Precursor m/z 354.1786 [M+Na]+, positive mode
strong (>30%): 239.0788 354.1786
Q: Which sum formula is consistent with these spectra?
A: C18H25N3O3
Q: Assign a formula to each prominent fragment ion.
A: 239.0788 C12H12N2NaO2+
Q: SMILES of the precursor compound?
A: O=C(NCc1cccc(N2CCCC2=O)c1)N1CCCC(CO)C1
Q: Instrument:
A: Orbitrap ID-X, MSn scans merged into one pseudo-MS2
Q: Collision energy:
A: stepped or merged NCE 20/40/45/60
